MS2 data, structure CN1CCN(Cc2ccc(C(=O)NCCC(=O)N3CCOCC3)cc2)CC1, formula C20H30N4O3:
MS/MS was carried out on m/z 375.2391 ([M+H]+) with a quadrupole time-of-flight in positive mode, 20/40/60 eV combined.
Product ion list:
Peak m/z:
70.029, 86.060, 88.076, 91.054, 99.092, 105.033, 111.092, 114.055, 118.042, 119.049, 142.087, 143.073, 160.075, 170.060, 188.072, 190.087, 217.133, 257.129, 288.171, 375.240
Abund:
4, 4, 5, 14, 8, 4, 4, 11, 4, 46, 5, 14, 3, 4, 4, 7, 23, 8, 32, 100
